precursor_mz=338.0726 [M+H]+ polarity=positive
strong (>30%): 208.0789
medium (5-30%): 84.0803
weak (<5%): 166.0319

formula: C15H16ClN3O2S
fragments: 208.0789 C11H14NOS+; 84.0803 C5H10N+
smiles: O=C(Cc1cccs1)N1CCCC(Oc2ncc(Cl)cn2)C1
instrument: Orbitrap ID-X
collision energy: NCE 20%
